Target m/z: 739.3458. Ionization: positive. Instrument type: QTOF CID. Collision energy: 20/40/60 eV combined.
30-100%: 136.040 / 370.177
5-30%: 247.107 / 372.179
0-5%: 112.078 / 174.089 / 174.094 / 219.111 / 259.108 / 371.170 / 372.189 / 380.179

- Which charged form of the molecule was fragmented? [2M+H]+
- Formula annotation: C20H23N3O4
- What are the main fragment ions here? 370.177 C20H24N3O4+, 247.107 C13H15N2O3+, 136.040 C7H6NO2+
- Which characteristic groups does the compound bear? amide; methoxy; benzene ring; pyridine; piperidine
- 2D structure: C1CN(C(=O)c2ccc(OC)nc2)CCC1C(=O)Nc1ccccc1OC
